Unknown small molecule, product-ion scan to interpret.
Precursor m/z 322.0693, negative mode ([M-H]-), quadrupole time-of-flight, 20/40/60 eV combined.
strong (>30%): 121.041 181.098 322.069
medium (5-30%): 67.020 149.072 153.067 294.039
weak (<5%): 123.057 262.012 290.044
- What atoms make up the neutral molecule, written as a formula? C14H17N3O2S2
- Output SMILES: COCCC1(C(=O)Nc2nc(-c3ccsc3)ns2)CCC1
- Can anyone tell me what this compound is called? 1-(2-methoxyethyl)-N-[3-(thiophen-3-yl)-1,2,4-thiadiazol-5-yl]cyclobutane-1-carboxamide
